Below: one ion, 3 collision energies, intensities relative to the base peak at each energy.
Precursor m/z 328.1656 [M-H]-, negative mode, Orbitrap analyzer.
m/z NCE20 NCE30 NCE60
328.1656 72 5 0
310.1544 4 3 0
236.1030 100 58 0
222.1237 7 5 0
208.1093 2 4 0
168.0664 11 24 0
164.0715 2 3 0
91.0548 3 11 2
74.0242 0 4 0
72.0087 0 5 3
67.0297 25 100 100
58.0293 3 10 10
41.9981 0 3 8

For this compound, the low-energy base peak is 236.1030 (C11H14N3O3-) and the high-energy base peak is 67.0297 (C3H3N2-).
Write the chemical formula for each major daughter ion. 236.1030 C11H14N3O3-, 168.0664 C8H10NO3-, 91.0548 C7H7-, 67.0297 C3H3N2-. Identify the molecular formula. C18H23N3O3. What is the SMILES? c1cccc(COCC(=O)NC2CC(Cn3ccnc3)CC2O)c1.
